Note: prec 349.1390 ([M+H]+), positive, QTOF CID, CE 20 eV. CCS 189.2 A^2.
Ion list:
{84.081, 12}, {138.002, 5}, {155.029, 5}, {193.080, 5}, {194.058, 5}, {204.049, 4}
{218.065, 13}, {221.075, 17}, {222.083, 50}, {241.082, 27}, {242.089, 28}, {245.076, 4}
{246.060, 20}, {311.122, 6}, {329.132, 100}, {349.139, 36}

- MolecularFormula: C18H21FN2O2S
- Tentative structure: c1(OCc2nc(CC(=O)NCC3(CF)CC3)cs2)ccc(C)cc1
